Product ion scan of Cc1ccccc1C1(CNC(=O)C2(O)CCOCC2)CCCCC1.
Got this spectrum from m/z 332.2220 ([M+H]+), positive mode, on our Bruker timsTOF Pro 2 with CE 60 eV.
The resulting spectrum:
mz,intensity
77.0393,118
79.0552,105
95.0862,45
98.0607,199
103.0551,111
105.0703,999
CCS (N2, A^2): 176.1
